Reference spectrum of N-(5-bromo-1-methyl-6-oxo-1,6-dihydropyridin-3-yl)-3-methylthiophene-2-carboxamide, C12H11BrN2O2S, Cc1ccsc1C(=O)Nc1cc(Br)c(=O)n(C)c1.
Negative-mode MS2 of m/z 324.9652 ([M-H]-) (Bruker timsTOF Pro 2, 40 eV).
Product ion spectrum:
high (> 30 %): 78.920 [Br-]	97.012 [C5H5S-]	183.928 [C5HBrN2O-]	226.948 [C7H4BrN2O2-]
mid (5–30 %): 70.997
